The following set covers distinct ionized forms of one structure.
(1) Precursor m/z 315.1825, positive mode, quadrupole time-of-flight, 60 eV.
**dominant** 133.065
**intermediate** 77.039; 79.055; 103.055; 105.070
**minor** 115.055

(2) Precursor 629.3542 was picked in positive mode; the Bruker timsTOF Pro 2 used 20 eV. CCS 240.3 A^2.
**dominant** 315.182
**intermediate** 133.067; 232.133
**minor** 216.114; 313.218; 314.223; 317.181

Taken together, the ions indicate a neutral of 314.1752 from 315.1825 as [M+H]+; 314.1735 from 629.3542 as [2M+H]+.
1. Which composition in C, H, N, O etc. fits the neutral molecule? C17H22N4O2
2. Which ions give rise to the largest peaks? from the [2M+H]+ precursor, 315.182 C17H23N4O2+, 232.133 C14H18NO2+, 133.067 C9H9O+
3. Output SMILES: COC1CC(c2nncn2C)N(Cc2ccc3c(c2)CCO3)C1
